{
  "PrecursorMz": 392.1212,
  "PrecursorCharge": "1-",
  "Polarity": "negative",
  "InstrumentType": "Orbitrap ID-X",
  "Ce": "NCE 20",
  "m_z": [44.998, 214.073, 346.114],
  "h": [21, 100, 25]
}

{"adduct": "[M+HCOO]-", "neutral_mass": "347.1230", "candidate_formulas": "C15H17N5O5 (+0.1 ppm), C18H22ClN3S (+2.0 ppm), C11H24F2N3O3PS (-4.1 ppm), C12H23F2NO6S (+4.6 ppm); 35 CHNOPSFCl formulas within 5 ppm", "formula": "C15H17N5O5", "class": "Nucleosides, nucleotides, and analogues / Purine nucleosides", "np_class": "Alkaloids / Pseudoalkaloids / Purine alkaloids", "groups": "alcohol, furan, imidazole, pyrimidine", "smiles": "OCC1OC(n2cnc3c(NCc4ccco4)ncnc32)C(O)C1O", "name": "Kinetin riboside", "main_genus": "Cocos"}
